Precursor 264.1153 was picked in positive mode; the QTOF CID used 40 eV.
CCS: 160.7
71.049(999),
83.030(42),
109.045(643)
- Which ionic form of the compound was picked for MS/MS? [M+H]+
- Write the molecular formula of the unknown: C13H14FN3O2
- What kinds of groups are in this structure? benzene ring, aryl fluoride
- Proposed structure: Fc1cccc(CNc2nnc(C3CCCO3)o2)c1
